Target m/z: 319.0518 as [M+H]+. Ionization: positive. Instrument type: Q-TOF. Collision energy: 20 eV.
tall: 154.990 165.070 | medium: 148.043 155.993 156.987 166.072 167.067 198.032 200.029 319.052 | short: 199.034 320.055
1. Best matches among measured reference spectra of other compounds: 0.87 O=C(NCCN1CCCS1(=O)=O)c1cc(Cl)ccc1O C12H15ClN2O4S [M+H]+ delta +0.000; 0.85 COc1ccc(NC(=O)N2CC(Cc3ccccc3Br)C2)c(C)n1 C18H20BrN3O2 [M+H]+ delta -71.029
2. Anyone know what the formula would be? C12H15ClN2O4S
3. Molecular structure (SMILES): O=C(NCCN1CCCS1(=O)=O)c1ccc(O)c(Cl)c1
